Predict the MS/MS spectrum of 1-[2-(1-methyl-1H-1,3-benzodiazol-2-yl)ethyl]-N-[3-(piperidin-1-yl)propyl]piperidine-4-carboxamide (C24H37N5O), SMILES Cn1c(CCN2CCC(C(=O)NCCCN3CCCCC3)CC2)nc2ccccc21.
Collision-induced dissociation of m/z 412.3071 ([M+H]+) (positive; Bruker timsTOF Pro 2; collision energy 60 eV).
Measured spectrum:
strong (>30%): 96.0816 [C6H10N+] 124.1127 [C8H14N+] 126.0923 [C7H12NO+] 181.1341 [C10H17N2O+]
medium (5-30%): 94.0658 [C6H8N+] 98.0975 [C6H12N+] 108.0809 [C7H10N+] 110.0979 [C7H12N+] 122.0611 [C7H8NO+] 124.0762 [C7H10NO+] 150.0918 [C9H12NO+] 152.1081 [C9H14NO+] 153.1030 [C8H13N2O+] 183.1497 [C10H19N2O+]
weak (<5%): 82.0661 [C5H8N+] 126.1286 [C8H16N+]
